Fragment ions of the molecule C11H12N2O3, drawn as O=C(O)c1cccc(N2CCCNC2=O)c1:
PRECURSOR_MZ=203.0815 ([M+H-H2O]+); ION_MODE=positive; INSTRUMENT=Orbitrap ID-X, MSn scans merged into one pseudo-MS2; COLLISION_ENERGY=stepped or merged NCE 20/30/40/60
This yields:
65.0385|25.6 77.0386|10.9 95.0490|11.0 119.0367|8.3 128.0489|9.7 147.0552|100.0 175.0866|41.4 203.0815|42.3
